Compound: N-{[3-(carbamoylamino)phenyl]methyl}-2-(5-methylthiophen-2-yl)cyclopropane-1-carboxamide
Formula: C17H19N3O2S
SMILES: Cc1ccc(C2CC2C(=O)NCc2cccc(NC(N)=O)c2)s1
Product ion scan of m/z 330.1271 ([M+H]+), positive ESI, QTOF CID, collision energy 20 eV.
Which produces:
abundant, 30-100%: m/z 149.0713 / 165.0372
less abundant, 5-30%: m/z 132.0459 / 137.0423 / 166.0978 / 313.1016
low abundance, 0-5%: m/z 106.0656 / 177.0370 / 215.0822 / 232.1090 / 287.1220 / 330.1284
